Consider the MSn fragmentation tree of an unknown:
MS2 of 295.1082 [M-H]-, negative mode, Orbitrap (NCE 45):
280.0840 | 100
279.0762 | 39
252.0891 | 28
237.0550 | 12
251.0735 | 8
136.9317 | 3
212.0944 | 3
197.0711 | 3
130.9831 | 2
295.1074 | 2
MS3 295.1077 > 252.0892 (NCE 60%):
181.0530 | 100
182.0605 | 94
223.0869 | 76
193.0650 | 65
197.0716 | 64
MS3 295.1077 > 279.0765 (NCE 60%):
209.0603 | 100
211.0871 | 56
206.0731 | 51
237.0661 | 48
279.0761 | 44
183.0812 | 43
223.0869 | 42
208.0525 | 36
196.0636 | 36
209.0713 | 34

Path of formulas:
C17H15N2O3- -(C2H3O)-> C15H12N2O2-
C17H15N2O3- -(CH4)-> C16H11N2O3-
Which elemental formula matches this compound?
C17H16N2O3
Enter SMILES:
COc1ccc(-c2c(-c3ccc(O)cc3O)n[nH]c2C)cc1
